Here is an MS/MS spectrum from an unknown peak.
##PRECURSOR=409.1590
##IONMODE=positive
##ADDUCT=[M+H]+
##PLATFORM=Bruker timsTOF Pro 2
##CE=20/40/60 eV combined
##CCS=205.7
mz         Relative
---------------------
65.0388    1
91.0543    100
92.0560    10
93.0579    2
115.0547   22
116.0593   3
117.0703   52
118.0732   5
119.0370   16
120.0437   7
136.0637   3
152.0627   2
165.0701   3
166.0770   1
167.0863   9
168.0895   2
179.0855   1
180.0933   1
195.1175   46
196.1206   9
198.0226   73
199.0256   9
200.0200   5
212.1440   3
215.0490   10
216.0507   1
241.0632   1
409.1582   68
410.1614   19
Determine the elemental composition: C23H24N2O3S. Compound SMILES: CC(NC(=O)c1ccc(NS(C)(=O)=O)cc1)C(c1ccccc1)c1ccccc1. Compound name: N-(1,1-diphenylpropan-2-yl)-4-methanesulfonamidobenzamide.
